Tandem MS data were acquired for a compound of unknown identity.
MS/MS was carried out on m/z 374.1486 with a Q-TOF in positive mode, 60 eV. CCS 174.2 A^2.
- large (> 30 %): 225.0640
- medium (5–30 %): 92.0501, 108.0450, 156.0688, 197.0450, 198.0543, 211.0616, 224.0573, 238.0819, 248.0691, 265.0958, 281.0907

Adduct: [M+H]+
Neutral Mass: 373.1402
Precursor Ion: C20H19F3N3O+
Fragments: 281.0907 C14H12F3N2O+, 265.0958 C14H12F3N2+, 248.0691 C14H9F3N+, 225.0640 C11H8F3N2+, 224.0573 C11H7F3N2+, 198.0543 C10H7F3N+, 197.0450 C10H6F3N+, 108.0450 C6H6NO+
Formula: C20H18F3N3O
Rdbe: 12
Groups: aniline nitrogen, benzene ring, pyridine, pyrrolidine, trifluoromethyl
Smiles: FC(F)(F)c1ccc2c(N3CCC(OCc4ccncc4)C3)ccnc2c1
